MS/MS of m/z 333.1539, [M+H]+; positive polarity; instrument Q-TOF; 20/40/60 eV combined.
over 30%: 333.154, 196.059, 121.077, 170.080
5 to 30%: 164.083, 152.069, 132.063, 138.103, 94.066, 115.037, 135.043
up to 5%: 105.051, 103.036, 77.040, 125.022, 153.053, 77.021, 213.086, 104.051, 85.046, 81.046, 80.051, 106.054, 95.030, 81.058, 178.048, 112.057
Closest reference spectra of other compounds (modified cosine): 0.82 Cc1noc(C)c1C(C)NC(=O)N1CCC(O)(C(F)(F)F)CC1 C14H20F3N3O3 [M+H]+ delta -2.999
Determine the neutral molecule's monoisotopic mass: 332.1460
State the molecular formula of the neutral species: C14H19F3N4O2
Elemental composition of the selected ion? C14H20F3N4O2+
Major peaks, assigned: 196.059 C7H9F3NO2+; 170.080 C6H11F3NO+; 152.069 C6H9F3N+; 135.043 C6H6F3+; 132.063 C6H8F2N+; 115.037 C3H6F3O+; 105.051 C5H7F2+
Lost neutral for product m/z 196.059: C7H11N3
Substructures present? alcohol; urea; piperidine; pyrazole; trifluoromethyl
Predicted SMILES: O=C(NC1CCc2[nH]ncc2C1)N1CCC(O)(C(F)(F)F)CC1
Can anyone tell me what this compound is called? 4-hydroxy-N-(4,5,6,7-tetrahydro-1H-indazol-5-yl)-4-(trifluoromethyl)piperidine-1-carboxamide
